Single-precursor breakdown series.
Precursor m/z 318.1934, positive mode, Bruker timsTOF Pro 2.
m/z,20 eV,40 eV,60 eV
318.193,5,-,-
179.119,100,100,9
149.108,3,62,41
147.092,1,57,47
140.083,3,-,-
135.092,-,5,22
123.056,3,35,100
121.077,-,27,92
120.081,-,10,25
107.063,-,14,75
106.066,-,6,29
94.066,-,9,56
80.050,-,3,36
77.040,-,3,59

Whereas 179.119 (C10H15N2O+) is the most intense fragment under gentle conditions, 123.056 (C6H7N2O+) prevails under harsh ones.
- Fragmented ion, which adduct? [M+H]+
- What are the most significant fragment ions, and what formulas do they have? 179.119 C10H15N2O+; 149.108 C9H13N2+; 147.092 C9H11N2+; 135.092 C8H11N2+; 123.056 C6H7N2O+; 121.077 C7H9N2+; 120.081 C8H10N+; 107.063 C6H7N2+
- From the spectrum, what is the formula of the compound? C16H23N5O2
- What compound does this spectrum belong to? N-[1-(2-methoxyethyl)-4,5,6,7-tetrahydro-1H-indazol-7-yl]-2,5-dimethyl-1H-imidazole-4-carboxamide
- Annotated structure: COCCn1ncc2c1C(NC(=O)c1nc(C)[nH]c1C)CCC2
